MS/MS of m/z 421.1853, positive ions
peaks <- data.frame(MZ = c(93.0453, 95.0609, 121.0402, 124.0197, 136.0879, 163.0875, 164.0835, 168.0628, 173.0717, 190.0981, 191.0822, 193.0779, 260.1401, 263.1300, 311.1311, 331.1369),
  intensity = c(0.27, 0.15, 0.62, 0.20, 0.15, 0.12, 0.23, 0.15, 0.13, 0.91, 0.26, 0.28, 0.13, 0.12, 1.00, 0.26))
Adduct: [M+H]+
Formula: C21H23F3N4O2
Fragments: 331.1369 C17H17F2N4O+; 191.0822 C10H11N2O2+; 121.0402 C6H5N2O+; 95.0609 C5H7N2+; 93.0453 C5H5N2+
Smiles: CC(C)C(=O)Nc1cc(C(=O)N2CCN(c3ccc(C(F)(F)F)cc3)CC2)ccn1
Name: 2-methyl-N-(4-{4-[4-(trifluoromethyl)phenyl]piperazine-1-carbonyl}pyridin-2-yl)propanamide
Instrument: Bruker timsTOF Pro 2
Collision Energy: 60 eV
Ccs: 190.1
